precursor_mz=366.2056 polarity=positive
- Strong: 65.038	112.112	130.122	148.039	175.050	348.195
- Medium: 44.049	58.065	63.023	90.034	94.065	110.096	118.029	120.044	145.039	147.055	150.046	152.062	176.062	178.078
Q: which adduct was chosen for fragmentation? [M+H]+
Candidate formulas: C18H28ClN5O (+0.2 ppm), C13H25F2N7O3 (-1.0 ppm), C18H27F4NO2 (+1.5 ppm), C23H27NO3 (-2.1 ppm), C13H28ClF4N5 (+3.8 ppm); 23 CHNOPSFCl formulas within 5 ppm
So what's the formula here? C23H27NO3
Deduce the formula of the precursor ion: C23H28NO3+
Structural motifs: ester, alcohol, tertiary amine, benzene ring, piperidine
Give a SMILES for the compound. CN1CCCCC1COC(=O)C1(O)c2ccccc2CCc2ccccc21
Compound: (1-methyl-2-piperidinyl)methyl 5-hydroxy-10,11-dihydro-5H-dibenzo[a,d]cycloheptene-5-carboxylate
Instrument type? Orbitrap ID-X, MSn scans merged into one pseudo-MS2
Collision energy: merged NCE 20/30/40/60
